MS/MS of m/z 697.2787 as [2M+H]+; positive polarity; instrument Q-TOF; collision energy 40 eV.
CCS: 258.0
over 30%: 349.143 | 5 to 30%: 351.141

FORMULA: C17H21ClN4O2
FRAGMENTS: 349.143 C17H22ClN4O2+
RDBE: 9
